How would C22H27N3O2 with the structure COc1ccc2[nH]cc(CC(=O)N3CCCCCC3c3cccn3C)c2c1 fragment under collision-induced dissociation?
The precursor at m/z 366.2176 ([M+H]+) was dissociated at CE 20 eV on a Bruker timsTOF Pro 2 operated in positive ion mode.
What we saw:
162.128/100
285.160/19
98.097/14
366.218/11
160.077/8
271.144/3
84.081/2
